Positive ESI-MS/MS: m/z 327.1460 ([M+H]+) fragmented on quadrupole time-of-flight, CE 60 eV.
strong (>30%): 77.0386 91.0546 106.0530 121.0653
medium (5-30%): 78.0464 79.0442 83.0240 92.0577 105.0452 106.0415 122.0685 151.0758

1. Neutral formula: C17H18N4O3
2. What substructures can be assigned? methoxy; aniline nitrogen; benzene ring; pyridine
3. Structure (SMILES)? COc1ccc(CNc2cc(-c3nc(C)no3)ccn2)c(OC)c1
4. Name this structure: N-[(2,4-dimethoxyphenyl)methyl]-4-(3-methyl-1,2,4-oxadiazol-5-yl)pyridin-2-amine
